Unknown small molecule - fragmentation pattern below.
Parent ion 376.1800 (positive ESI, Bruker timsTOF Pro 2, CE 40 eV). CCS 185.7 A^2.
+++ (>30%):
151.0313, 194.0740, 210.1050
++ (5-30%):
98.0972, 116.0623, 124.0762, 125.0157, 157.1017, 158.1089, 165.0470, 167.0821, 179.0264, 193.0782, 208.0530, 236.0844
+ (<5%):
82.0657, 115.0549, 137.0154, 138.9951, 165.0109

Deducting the [M+H]+ adduct from the precursor gives 376.1800 - 1.0073 = 375.1727 Da.
71 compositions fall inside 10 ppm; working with C20H26ClN3O2 (+3.6 ppm; RDBE 9).
My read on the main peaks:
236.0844 C13H15ClNO+, loss of C7H12N2O
210.1050 C12H17ClN+, loss of C8H10N2O2
194.0740 C11H13ClN+, loss of C9H14N2O2
193.0782 C12H14Cl+, loss of C8H13N3O2
151.0313 C9H8Cl+, loss of C11H19N3O2
What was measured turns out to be Cc1noc(C)c1CCNC(=O)N1CCC(C)(c2ccc(Cl)cc2)CC1, i.e. C20H26ClN3O2.
